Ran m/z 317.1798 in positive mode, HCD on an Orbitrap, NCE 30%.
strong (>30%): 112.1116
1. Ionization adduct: [M+H]+
2. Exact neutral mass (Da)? 316.1722
3. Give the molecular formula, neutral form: C17H24N4S
4. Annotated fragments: 112.1116 C7H14N+
5. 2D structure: Cc1ccc(-c2nnc(SCCN3CCCCC3)n2C)cc1
